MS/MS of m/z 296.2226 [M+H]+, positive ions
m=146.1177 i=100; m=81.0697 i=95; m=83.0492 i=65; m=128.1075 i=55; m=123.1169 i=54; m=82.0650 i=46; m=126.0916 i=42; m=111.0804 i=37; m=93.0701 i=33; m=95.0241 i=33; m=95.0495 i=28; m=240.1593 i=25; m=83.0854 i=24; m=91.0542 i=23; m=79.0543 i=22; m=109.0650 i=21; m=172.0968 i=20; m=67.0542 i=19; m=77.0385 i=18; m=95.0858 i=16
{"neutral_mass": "295.2147", "candidate_formulas": "C14H30FNO4 (-1.9 ppm), C17H29NO3 (+2.0 ppm), C12H30ClN5O (+4.9 ppm), C15H26FN5 (-6.4 ppm), C10H26FN7O2 (+7.2 ppm); 8 CHNOPSFCl formulas within 10 ppm", "formula": "C17H29NO3", "fragments": "146.1177 C7H16NO2+; 128.1075 C7H14NO+; 126.0916 C7H12NO+; 123.1169 C9H15+; 111.0804 C7H11O+; 83.0492 C5H7O+; 82.0650 C5H8N+; 81.0697 C6H9+", "smiles": "CC(C)=CC1C(C(=O)N2CCC(CO)(CO)CC2)C1(C)C", "instrument": "Bruker timsTOF Pro 2", "collision_energy": "40 eV", "ccs": "176.2"}
